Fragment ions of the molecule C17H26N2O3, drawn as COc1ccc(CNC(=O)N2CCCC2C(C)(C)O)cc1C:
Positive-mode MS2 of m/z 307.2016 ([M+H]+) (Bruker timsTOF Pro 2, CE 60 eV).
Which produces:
High (> 30 %): 91.054 [C7H7+],135.081 [C9H11O+]
Mid (5–30 %): 77.039 [C6H5+],79.055 [C6H7+],84.081 [C5H10N+],96.081 [C6H10N+],97.089 [C6H11N+],105.070 [C8H9+],112.113 [C7H14N+],119.049 [C8H7O+],120.057 [C8H8O+]
Low (≤ 5 %): 65.039 [C5H5+],82.065 [C5H8N+],95.086 [C7H11+],103.054 [C8H7+],110.096 [C7H12N+]
